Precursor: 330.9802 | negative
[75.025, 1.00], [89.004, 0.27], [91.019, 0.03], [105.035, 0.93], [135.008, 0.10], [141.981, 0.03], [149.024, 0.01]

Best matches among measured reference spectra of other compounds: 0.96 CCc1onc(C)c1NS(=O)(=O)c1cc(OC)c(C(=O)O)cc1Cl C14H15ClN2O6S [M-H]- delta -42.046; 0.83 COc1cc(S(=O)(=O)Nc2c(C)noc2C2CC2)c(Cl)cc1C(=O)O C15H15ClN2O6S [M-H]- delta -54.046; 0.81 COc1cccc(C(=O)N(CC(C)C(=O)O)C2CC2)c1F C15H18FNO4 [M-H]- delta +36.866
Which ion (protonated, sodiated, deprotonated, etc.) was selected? [M-H]-
State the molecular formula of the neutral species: C11H9ClN2O6S
Compound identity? 5-chloro-2-methoxy-4-[(1,2-oxazol-4-yl)sulfamoyl]benzoic acid
Annotation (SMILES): COc1cc(S(=O)(=O)Nc2cnoc2)c(Cl)cc1C(=O)O
Instrument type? Bruker timsTOF Pro 2
Collision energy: 60 eV
CCS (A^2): 163.6
